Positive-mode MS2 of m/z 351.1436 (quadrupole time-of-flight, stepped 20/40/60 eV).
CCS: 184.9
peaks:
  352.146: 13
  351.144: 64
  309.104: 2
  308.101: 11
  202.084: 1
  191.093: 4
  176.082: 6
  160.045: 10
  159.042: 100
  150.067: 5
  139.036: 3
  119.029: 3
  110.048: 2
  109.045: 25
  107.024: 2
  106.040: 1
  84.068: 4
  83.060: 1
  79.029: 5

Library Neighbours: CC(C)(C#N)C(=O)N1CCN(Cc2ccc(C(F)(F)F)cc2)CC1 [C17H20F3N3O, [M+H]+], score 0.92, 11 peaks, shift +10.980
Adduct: [M+H]+
Neutral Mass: 350.1354
Formula: C17H17F3N4O
Precursor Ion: C17H18F3N4O+
Fragments: 308.101 C15H13F3N3O+; 191.093 C9H11N4O+; 176.082 C9H10N3O+; 159.042 C8H6F3+; 150.067 C7H8N3O+; 109.045 C7H6F+; 84.068 C4H8N2+; 79.029 C4H3N2+
Smiles: O=C(c1cnccn1)N1CCN(Cc2ccc(C(F)(F)F)cc2)CC1
Name: 2-(4-{[4-(trifluoromethyl)phenyl]methyl}piperazine-1-carbonyl)pyrazine
